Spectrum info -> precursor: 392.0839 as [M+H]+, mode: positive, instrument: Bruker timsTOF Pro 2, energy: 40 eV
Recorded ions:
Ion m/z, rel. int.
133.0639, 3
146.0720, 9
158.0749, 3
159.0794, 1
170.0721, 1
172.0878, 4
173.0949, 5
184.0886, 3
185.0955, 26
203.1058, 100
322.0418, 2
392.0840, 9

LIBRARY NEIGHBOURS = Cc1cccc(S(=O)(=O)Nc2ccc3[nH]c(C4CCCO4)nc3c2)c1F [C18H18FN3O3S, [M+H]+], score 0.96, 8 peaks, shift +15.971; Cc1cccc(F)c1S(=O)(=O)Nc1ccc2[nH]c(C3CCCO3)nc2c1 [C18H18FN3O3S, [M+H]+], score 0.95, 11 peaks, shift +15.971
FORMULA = C18H18ClN3O3S
SMILES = Cc1cccc(S(=O)(=O)Nc2ccc3[nH]c(C4CCCO4)nc3c2)c1Cl
